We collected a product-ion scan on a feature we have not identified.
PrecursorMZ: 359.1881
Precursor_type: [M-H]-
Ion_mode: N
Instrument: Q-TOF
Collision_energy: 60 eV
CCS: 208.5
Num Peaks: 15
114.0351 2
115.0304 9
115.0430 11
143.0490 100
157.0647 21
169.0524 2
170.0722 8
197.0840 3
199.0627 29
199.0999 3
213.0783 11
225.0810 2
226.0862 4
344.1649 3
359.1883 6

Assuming [M-H]-, what neutral mass results? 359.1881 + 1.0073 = 360.1954 Da.
Candidates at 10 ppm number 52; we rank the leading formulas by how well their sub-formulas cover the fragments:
C22H24N4O +1.0 ppm, 94%
C19H25FN4O2 -2.2 ppm, 94%
C14H26ClFN8 +0.2 ppm, 89%
C12H22F2N10O +2.1 ppm, 83%
C15H21FN10 +5.3 ppm, 75%
Coverage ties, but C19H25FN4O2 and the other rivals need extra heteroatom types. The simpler C22H24N4O is right (+1.0 ppm; RDBE 13).
Candidate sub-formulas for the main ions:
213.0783 C11H9N4O-, loss of C11H14
199.0627 C10H7N4O-, loss of C12H16
157.0647 C11H9O-, loss of C11H14N4
143.0490 C10H7O-, loss of C12H16N4
115.0430 C8H5N-, loss of C14H18N3O
The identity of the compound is CCc1ccc(C2CCN(C(=O)c3ccc(-c4ncn[nH]4)cc3)CC2)cc1, formula C22H24N4O.
